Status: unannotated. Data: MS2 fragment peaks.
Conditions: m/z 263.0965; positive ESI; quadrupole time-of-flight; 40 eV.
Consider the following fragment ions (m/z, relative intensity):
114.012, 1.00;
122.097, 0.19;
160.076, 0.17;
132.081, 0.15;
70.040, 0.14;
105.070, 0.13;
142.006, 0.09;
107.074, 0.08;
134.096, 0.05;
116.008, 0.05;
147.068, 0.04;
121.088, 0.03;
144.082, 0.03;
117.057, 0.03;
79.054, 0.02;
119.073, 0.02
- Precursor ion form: [M+H]+
- Candidate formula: C12H14N4OS
- 2D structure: Cc1ccc(C)c(NC(=O)CSc2nnc[nH]2)c1
- Proposed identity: N-(2,5-dimethylphenyl)-2-(4H-1,2,4-triazol-3-ylsulfanyl)acetamide
